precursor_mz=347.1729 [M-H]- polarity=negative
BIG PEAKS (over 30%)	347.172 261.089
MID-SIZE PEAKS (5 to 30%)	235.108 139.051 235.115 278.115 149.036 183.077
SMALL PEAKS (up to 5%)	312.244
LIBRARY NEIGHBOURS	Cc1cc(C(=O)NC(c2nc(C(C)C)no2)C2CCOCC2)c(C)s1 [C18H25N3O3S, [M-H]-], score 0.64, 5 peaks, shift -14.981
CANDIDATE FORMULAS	C17H24N4O4 (+1.2 ppm), C12H24F4N4O3 (+4.9 ppm), C18H25FN4S (+5.1 ppm), C17H24F4N2O (-6.6 ppm), C14H28N4O4S (-8.5 ppm); 38 CHNOPSFCl formulas within 10 ppm
FORMULA	C17H24N4O4
PRECURSOR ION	C17H23N4O4-
SMILES	Cc1noc(C)c1C(=O)NC(c1nc(C(C)C)no1)C1CCOCC1
INSTRUMENT	Bruker timsTOF Pro 2
COLLISION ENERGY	20 eV
CCS	196.2
